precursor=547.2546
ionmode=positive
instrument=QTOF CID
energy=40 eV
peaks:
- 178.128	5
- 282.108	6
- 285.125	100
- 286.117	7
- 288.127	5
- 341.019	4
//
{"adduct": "[2M+Na]+", "neutral_mass": "262.1317", "formula": "C14H18N2O3"}
